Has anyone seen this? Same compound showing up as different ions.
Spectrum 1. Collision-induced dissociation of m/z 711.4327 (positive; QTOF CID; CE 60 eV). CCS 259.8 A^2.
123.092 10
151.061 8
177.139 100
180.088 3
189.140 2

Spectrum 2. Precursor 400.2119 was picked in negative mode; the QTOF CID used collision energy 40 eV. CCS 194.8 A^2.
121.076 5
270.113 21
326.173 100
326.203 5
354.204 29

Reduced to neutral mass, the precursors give 355.2127 from 711.4327 as [2M+H]+; 355.2137 from 400.2119 as [M+HCOO]-.
FORMULA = C18H25N7O
FRAGMENTS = from the [M+HCOO]- precursor, 354.204 C18H24N7O-, 326.173 C16H20N7O-, 121.076 C7H9N2-
SMILES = CC1(C)CN(C(=O)c2nc3n(n2)CCCN3)C1c1nccn1CC1CC1
